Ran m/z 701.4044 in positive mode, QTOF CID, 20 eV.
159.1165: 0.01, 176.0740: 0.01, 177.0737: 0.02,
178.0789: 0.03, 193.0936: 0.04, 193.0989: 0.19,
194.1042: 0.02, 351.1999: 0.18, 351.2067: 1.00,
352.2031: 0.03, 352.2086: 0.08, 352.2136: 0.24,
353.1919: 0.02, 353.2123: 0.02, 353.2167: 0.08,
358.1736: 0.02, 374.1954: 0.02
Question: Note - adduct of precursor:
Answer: [2M+H]+
Question: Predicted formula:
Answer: C22H26N2O2
Question: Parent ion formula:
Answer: C44H53N4O4+
Question: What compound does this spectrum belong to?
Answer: N-[({6-methyl-6,7,8,9-tetrahydro-5H-benzo[7]annulen-5-yl}carbamoyl)methyl]-2-phenylacetamide
Question: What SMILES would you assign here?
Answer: CC1CCCc2ccccc2C1NC(=O)CNC(=O)Cc1ccccc1
